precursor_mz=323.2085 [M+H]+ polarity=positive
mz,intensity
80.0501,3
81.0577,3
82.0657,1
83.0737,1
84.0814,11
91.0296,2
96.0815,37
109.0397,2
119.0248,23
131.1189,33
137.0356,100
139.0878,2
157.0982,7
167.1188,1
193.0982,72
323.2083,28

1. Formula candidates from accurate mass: C16H26N4O3 (+2.3 ppm), C14H31N2O4P (-2.9 ppm), C16H34O2S2 (+3.7 ppm), C14H23FN8 (-5.4 ppm), C10H27N8O2P (+5.5 ppm); 17 CHNOPSFCl formulas within 10 ppm
2. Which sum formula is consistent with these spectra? C16H26N4O3
3. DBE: 6
4. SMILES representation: C(Oc1ccc(NC(=O)NCC2(O)CCN(C)C2)cn1)C(C)C
5. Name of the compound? 3-[(3-hydroxy-1-methylpyrrolidin-3-yl)methyl]-1-[6-(2-methylpropoxy)pyridin-3-yl]urea
6. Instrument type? Bruker timsTOF Pro 2
7. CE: stepped 20/40/60 eV
8. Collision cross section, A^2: 188.9
